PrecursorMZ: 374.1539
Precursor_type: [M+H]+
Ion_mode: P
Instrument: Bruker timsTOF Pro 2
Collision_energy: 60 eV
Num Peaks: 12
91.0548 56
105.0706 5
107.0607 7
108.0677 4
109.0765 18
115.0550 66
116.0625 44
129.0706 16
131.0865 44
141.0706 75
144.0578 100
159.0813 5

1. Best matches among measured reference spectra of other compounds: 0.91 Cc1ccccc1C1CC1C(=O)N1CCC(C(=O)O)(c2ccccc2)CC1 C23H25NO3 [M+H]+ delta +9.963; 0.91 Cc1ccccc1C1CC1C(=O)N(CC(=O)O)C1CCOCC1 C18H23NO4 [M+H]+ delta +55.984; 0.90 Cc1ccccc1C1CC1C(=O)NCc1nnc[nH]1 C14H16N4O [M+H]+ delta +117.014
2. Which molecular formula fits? C19H23N3O3S
3. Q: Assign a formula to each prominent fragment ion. 144.0578 C5H10N3S+; 141.0706 C11H9+; 115.0550 C9H7+
4. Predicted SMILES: Cc1ccccc1C1CC1C(=O)N1CCS(=O)(=O)CC1c1cnn(C)c1
